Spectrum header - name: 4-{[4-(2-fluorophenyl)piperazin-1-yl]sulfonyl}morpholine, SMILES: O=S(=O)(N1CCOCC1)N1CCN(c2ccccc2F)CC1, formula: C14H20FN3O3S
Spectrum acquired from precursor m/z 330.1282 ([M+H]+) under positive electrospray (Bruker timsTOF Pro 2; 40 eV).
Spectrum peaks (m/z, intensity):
(122.0408) 2.2
(124.0563) 2.4
(138.0722) 100.0
(150.0718) 4.4
(152.0875) 9.2
(177.0831) 6.4
(179.0986) 31.7
